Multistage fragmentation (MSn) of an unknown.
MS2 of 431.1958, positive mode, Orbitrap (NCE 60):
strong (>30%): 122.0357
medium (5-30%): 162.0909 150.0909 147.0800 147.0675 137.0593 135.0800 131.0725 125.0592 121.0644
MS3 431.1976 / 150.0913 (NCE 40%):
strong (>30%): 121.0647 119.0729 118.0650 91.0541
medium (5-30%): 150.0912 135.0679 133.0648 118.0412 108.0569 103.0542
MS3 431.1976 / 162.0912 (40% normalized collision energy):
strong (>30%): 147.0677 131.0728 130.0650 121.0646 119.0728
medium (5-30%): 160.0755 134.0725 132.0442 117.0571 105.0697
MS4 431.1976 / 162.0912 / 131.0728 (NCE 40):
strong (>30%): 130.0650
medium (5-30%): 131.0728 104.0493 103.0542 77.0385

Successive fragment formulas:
C26H27N2O4+, minus C17H15NO3 gives C9H12NO+
C26H27N2O4+, minus C16H15NO3 gives C10H12NO+, minus CH3O gives C9H9N+
Adduct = [M+H]+
Formula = C26H26N2O4
Smiles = COc1ccc(C(CNC(=O)COc2ccccc2OC)c2c[nH]c3ccccc23)cc1
